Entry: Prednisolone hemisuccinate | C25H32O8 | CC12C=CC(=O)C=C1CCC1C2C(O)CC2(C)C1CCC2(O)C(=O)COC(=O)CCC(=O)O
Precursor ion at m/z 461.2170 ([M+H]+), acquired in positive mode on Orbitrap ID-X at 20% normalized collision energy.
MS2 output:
+++, over 30%: 325.179, 307.169, 289.158, 279.174, 265.158, 147.080, 101.023
++, 5 to 30%: 223.112
